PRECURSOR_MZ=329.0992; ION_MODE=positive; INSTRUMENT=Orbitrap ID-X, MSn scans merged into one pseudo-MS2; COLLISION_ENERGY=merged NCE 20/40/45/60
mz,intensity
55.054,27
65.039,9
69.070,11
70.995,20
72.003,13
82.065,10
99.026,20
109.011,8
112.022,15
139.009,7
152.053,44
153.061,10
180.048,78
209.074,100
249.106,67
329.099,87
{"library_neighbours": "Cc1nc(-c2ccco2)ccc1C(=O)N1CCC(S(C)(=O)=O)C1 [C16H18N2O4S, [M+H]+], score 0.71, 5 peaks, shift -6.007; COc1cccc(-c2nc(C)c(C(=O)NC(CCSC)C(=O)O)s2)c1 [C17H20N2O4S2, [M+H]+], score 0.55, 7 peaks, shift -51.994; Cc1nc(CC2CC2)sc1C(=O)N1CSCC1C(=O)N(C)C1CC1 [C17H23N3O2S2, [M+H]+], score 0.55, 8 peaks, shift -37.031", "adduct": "[M+H]+", "neutral_mass": "328.0915", "candidate_formulas": "C10H17FN2O9 (+0.4 ppm), C13H20Cl2F2N2O (-0.5 ppm), C14H20N2O3S2 (+1.2 ppm), C19H14F2O3 (+2.5 ppm), C13H16F4O5 (-4.5 ppm); 40 CHNOPSFCl formulas within 5 ppm", "formula": "C14H20N2O3S2", "fragments": "249.106 C13H17N2OS+, 209.074 C10H13N2OS+, 180.048 C9H10NOS+, 152.053 C8H10NS+, 112.022 C5H6NS+, 72.003 C3H4S+, 70.995 C3H3S+, 55.054 C4H7+", "smiles": "c1(CC2CC2)nc(C)c(C(=O)N2CCC(S(C)(=O)=O)C2)s1", "name": "2-(cyclopropylmethyl)-5-(3-methanesulfonylpyrrolidine-1-carbonyl)-4-methyl-1,3-thiazole"}
